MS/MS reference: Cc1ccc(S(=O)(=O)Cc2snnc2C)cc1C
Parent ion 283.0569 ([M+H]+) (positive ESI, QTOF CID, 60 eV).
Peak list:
114.025 100 C4H6N2S+
85.011 42
72.999 5
70.996 38
Collision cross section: 166.5
